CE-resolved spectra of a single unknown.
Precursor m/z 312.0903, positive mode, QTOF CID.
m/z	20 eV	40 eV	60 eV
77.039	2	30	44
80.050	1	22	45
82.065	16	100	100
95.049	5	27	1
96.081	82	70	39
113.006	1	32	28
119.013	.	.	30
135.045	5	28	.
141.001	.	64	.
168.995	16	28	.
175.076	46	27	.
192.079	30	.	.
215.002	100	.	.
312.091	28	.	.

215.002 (C8H7O5S+) rules the low-energy spectrum, and 82.065 (C5H8N+) rules the high-energy one.
ADDUCT: [M+H]+
FRAGMENTS: 215.002 C8H7O5S+, 168.995 C7H5O3S+, 141.001 C6H5O2S+, 135.045 C8H7O2+, 119.013 C7H3O2+, 96.081 C6H10N+, 95.049 C6H7O+, 82.065 C5H8N+
FORMULA: C14H17NO5S
SMILES: OC(=O)c1ccc(S(=O)(=O)N(CC=C)C2CC2)c(OC)c1
NAME: 4-[cyclopropyl(prop-2-en-1-yl)sulfamoyl]-3-methoxybenzoic acid
